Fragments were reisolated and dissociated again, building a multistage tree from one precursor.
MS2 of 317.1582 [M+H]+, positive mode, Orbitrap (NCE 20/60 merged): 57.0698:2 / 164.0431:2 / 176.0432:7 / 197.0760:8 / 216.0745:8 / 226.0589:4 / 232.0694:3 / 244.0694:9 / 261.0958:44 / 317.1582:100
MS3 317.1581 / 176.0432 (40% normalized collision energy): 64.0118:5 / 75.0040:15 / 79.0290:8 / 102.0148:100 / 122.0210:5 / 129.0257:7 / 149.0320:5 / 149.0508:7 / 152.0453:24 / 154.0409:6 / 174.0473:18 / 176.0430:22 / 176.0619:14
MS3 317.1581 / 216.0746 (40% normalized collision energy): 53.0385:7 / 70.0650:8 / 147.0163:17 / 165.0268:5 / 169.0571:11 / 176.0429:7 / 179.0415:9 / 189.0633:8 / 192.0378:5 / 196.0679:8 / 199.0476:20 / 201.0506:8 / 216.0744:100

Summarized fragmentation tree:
C14H20F3N4O+, minus C8H15NO gives C6H5F3N3+
C14H20F3N4O+, minus C5H11NO gives C9H9F3N3+
formula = C14H19F3N4O
smiles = n1cnc(C(F)(F)F)cc1N1CCC(C(=O)NC(C)(C)C)C1
